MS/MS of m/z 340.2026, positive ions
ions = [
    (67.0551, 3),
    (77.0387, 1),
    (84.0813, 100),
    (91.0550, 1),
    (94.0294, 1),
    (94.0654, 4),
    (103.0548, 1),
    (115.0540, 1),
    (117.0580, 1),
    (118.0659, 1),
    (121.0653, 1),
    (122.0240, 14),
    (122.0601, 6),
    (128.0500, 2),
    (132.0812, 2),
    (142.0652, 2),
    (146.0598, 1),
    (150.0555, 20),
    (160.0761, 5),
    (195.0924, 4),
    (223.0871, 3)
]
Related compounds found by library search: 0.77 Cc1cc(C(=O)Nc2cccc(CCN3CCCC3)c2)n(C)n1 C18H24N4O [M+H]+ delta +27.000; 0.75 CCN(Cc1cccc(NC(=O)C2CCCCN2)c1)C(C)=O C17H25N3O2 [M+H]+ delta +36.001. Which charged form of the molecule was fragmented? [M+H]+. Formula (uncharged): C20H25N3O2. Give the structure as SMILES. O=C(Nc1cccc(CCN2CCCC2)c1)c1coc(C2CCC2)n1. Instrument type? Bruker timsTOF Pro 2. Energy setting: 60 eV. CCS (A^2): 188.0.
